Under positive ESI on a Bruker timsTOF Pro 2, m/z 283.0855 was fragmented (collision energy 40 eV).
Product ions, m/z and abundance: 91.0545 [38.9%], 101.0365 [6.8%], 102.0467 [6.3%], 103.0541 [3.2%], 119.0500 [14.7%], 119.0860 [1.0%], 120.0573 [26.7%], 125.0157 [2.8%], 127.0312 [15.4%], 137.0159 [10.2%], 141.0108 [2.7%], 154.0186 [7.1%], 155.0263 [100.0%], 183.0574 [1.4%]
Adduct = [M+H]+
Formula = C13H15ClN2O3
Diagnostic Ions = 125.0157 = chlorobenzyl, 91.0545 = benzyl/tropylium
Smiles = CCOc1ccc(Cl)cc1CCN1C(=O)CNC1=O
